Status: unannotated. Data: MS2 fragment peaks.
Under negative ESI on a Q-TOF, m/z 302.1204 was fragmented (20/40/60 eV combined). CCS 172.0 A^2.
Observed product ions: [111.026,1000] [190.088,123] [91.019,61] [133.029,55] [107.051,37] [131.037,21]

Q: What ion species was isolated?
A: [M-H]-
Q: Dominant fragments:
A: 190.088 C11H12NO2-, 133.029 C8H5O2-, 111.026 C6H4FO-, 91.019 C6H3O-
Q: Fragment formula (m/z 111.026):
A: C6H4FO-
Q: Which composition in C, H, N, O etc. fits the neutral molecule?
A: C17H18FNO3
Q: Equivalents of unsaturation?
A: 9
Q: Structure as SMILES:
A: CC(CNC(=O)Cc1ccccc1O)Oc1ccccc1F
